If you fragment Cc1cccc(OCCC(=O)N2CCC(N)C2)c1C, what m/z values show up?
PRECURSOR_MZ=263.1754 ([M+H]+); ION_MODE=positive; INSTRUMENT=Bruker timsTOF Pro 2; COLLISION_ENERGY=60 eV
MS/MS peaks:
70.0667[15]
77.0403[68]
78.0347[9]
79.0552[38]
82.0543[7]
85.0408[20]
87.0920[6]
91.0546[7]
92.0632[5]
95.0616[30]
103.0553[43]
104.0633[12]
105.0711[100]
107.0857[6]
113.0732[7]
113.1081[6]
